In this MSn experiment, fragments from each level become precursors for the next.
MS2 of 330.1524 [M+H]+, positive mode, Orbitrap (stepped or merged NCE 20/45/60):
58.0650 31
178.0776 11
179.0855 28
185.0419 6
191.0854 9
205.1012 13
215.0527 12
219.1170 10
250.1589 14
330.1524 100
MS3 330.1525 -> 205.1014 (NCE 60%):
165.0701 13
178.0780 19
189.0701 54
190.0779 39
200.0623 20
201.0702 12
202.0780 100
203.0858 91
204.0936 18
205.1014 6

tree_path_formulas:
C19H24NO2S+ -(C3H11NO2S)-> C16H13+
{"formula": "C19H23NO2S", "smiles": "CN(C)CCCC1c2ccccc2-c2ccccc2CS1(=O)=O", "name": "3-(6,6-dioxido-5,7-dihydrodibenzo[c,e]thiepin-5-yl)-N,N-dimethyl-1-propanamine"}
